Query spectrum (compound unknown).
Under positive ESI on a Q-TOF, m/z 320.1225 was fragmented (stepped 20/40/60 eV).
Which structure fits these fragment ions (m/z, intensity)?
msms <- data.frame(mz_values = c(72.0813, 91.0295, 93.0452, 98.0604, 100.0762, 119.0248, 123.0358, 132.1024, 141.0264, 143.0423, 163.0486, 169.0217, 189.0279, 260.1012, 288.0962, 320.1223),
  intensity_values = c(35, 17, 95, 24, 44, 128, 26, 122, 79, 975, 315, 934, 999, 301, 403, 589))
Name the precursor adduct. [M+H]+
Exact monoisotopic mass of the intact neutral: 319.1144
Can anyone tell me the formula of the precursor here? C13H17F3N3O3+
Major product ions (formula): 288.0962 C12H13F3N3O2+, 189.0279 C7H4F3N2O+, 163.0486 C6H6F3N2+
m/z 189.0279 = C7H4F3N2O+
Annotated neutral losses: CH4O (methanol) to 288.0962
Identify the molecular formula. C13H16F3N3O3
Degrees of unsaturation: 6
Substructures: ester; methoxy; urea; pyridine; trifluoromethyl
Write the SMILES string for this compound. COC(=O)C(C)(C)CNC(=O)Nc1ccc(C(F)(F)F)nc1
